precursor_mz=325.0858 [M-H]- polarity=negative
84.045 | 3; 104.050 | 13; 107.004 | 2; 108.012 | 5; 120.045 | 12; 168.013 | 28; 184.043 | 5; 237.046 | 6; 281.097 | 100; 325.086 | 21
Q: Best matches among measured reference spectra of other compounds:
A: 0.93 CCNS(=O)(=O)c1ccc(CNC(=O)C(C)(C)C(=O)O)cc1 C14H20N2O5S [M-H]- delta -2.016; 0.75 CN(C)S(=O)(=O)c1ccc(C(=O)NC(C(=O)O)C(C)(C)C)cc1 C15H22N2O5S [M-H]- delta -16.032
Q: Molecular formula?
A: C14H18N2O5S
Q: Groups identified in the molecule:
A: carboxylic acid; amide; sulfonamide; benzene ring
Q: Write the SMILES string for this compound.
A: CCNS(=O)(=O)c1ccc(CNC(=O)C2(C(=O)O)CC2)cc1
Q: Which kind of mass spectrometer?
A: Bruker timsTOF Pro 2
Q: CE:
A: stepped 20/40/60 eV
Q: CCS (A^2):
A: 193.3
